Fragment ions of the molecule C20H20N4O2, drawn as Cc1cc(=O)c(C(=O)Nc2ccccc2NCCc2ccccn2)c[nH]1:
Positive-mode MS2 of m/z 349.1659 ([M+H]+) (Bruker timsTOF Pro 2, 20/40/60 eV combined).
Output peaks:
MZ | intensity | Annotation
:--- | :--- | :---
78.0341 | 5 | C5H4N+
80.0497 | 7 | C5H6N+
92.0503 | 11 | C6H6N+
94.0658 | 10 | C6H8N+
106.0658 | 53 | C7H8N+
108.0450 | 7 | C6H6NO+
121.0766 | 22 | C7H9N2+
136.0401 | 100 | C7H6NO2+
210.1025 | 4 | C13H12N3+
226.0976 | 54 | C13H12N3O+
238.0974 | 17 | C14H12N3O+
256.1083 | 40 | C14H14N3O2+
331.1556 | 74 | C20H19N4O+
349.1651 | 3 | C20H21N4O2+
